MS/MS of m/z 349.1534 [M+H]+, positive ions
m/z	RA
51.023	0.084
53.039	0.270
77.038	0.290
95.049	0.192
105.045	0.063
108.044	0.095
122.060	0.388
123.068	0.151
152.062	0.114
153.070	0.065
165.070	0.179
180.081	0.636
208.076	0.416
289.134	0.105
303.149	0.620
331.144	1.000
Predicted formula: C21H20N2O3
Identify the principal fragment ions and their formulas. 331.144 C21H19N2O2+; 303.149 C20H19N2O+; 208.076 C14H10NO+; 180.081 C13H10N+; 165.070 C13H9+; 122.060 C7H8NO+; 77.038 C6H5+; 53.039 C4H5+
Connectivity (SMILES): CC(=NNC(=O)C(O)(c1ccccc1)c1ccccc1)c1ccc(C)o1
Which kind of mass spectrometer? Orbitrap ID-X, MSn scans merged into one pseudo-MS2
Collision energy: merged NCE 15/20/40/60
